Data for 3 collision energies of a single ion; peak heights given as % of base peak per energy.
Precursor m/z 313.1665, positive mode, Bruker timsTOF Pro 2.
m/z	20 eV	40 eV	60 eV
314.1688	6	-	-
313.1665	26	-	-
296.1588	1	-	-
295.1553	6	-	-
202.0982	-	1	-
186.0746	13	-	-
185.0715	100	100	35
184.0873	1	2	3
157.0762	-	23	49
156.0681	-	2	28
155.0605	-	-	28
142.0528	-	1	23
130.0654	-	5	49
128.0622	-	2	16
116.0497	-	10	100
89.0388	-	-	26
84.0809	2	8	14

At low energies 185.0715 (C11H9N2O+) dominates the spectrum; 116.0497 (C8H6N+) does so at high energies.
1. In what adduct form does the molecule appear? [M+H]+
2. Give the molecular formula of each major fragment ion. 185.0715 C11H9N2O+; 157.0762 C10H9N2+; 156.0681 C10H8N2+; 155.0605 C10H7N2+; 142.0528 C9H6N2+; 130.0654 C9H8N+; 116.0497 C8H6N+; 89.0388 C7H5+
3. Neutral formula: C17H20N4O2
4. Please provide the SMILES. Cc1ccn(-c2ccc(C(=O)NC3CCCCNC3=O)cc2)n1
5. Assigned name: 4-(3-methyl-1H-pyrazol-1-yl)-N-(2-oxoazepan-3-yl)benzamide
